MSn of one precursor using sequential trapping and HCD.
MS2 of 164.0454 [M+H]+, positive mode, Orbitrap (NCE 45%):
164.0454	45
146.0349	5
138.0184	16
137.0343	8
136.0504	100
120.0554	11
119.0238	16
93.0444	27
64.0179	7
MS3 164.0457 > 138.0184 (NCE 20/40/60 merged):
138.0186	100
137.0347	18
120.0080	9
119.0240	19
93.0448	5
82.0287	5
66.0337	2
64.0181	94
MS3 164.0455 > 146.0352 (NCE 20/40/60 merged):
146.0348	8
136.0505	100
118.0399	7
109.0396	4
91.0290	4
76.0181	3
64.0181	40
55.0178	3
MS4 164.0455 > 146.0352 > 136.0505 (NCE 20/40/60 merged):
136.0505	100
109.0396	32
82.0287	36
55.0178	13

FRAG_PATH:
C7H6N3O2+ -(H2O)-> C7H4N3O+
Predicted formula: C7H5N3O2. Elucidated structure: O=C(O)c1ccc2nncn2c1. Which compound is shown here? [1,2,4]triazolo[4,3-a]pyridine-6-carboxylic acid.
